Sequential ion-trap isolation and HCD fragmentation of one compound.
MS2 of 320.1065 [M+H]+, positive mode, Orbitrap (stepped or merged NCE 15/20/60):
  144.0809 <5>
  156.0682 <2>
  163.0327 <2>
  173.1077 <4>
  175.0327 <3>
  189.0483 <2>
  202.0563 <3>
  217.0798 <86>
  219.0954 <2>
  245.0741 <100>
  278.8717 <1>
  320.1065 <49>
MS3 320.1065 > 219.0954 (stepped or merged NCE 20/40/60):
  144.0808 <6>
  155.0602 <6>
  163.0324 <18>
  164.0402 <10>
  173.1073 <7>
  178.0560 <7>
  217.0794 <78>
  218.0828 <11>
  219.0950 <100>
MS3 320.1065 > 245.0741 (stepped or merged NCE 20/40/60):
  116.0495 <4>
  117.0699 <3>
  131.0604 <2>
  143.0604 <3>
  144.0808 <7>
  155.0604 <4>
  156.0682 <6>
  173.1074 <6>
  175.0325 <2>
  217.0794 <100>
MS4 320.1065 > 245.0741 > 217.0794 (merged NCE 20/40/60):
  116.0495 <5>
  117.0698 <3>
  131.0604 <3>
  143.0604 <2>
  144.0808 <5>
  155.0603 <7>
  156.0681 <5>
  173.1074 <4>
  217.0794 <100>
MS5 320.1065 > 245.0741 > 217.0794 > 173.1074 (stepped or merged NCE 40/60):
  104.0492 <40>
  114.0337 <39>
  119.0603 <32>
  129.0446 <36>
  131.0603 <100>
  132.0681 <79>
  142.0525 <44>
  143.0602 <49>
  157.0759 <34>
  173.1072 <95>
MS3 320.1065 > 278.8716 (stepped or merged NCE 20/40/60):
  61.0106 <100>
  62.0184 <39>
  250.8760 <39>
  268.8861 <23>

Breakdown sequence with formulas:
C15H18N3O3S+ -(C3H3NO3)-> C12H15N2S+
C15H18N3O3S+ -(C2H5NO2)-> C13H13N2OS+ -(CO)-> C12H13N2S+ -(CS)-> C11H13N2+
Molecular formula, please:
C15H17N3O3S
Annotated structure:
N#Cc1cc2c(nc1SCC(=O)NCC(=O)O)CCCCC2
